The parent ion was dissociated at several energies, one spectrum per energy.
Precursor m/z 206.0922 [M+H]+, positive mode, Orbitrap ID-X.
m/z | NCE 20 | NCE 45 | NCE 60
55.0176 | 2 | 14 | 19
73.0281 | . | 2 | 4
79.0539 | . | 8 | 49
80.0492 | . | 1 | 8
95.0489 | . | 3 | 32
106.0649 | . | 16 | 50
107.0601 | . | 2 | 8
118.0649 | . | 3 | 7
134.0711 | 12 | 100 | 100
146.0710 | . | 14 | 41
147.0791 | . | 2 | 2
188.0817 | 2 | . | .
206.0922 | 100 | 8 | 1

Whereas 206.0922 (C10H12N3O2+) is the most intense fragment under gentle conditions, 134.0711 (C7H8N3+) prevails under harsh ones.
Q: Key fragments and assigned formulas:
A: 146.0710 C8H8N3+, 134.0711 C7H8N3+, 55.0176 C3H3O+
Q: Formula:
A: C10H11N3O2
Q: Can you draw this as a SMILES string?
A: Cc1cnc2nn(CCC(=O)O)cc2c1
